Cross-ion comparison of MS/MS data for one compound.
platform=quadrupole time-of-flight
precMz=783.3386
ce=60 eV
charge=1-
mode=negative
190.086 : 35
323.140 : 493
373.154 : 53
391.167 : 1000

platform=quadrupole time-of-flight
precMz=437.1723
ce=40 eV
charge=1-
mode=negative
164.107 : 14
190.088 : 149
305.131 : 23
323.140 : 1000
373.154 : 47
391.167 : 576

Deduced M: 392.1729 from 783.3386 as [2M-H]-, 392.1741 from 437.1723 as [M+HCOO]-.
{"formula": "C23H24N2O4", "fragments": "from the [M+HCOO]- precursor, 391.167 C23H23N2O4-, 373.154 C23H21N2O3-, 323.140 C19H19N2O3-, 190.088 C11H12NO2-", "smiles": "c1(C(C)(C)C)ccc(O)c(NC(=O)c2ccc(C)c(NC(=O)c3ccco3)c2)c1", "name": "N-{5-[(5-tert-butyl-2-hydroxyphenyl)carbamoyl]-2-methylphenyl}furan-2-carboxamide"}
